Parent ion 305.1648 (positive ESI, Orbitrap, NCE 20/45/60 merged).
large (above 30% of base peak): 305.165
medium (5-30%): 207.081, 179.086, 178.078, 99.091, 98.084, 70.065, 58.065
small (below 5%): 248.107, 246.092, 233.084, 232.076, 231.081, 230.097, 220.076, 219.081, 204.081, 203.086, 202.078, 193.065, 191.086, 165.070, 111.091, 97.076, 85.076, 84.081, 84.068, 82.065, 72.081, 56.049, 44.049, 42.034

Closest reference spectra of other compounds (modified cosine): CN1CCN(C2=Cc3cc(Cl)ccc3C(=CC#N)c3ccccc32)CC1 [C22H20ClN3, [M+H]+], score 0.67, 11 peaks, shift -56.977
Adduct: [M+H]+
Monoisotopic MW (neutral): 304.1576
Composition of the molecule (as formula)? C20H20N2O
Fragment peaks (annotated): 207.081 C15H11O+; 179.086 C14H11+; 98.084 C5H10N2+
Which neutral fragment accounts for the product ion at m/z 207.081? C5H10N2
Name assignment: 10-(4-methyl-1-piperazinyl)-5H-dibenzo[a,d]cyclohepten-5-one
Structural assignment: CN1CCN(c2cc3ccccc3c(=O)c3ccccc23)CC1
